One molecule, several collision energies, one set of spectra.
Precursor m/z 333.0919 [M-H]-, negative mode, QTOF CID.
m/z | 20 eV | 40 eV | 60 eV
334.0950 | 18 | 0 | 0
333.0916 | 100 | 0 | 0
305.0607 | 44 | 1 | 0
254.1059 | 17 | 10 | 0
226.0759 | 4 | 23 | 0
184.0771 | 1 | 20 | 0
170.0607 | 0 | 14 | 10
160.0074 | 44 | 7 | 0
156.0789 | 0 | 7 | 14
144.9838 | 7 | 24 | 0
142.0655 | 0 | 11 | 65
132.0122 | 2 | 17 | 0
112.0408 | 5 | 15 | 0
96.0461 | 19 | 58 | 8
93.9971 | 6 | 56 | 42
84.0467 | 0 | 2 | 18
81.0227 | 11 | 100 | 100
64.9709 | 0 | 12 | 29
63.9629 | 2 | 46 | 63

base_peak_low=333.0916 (C16H17N2O4S-); base_peak_high=81.0227 (C4H3NO-)
1. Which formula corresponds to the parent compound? C16H18N2O4S
2. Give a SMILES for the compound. CNS(=O)(=O)c1ccc(C(=O)NC2(c3ccccc3)CCC2)o1
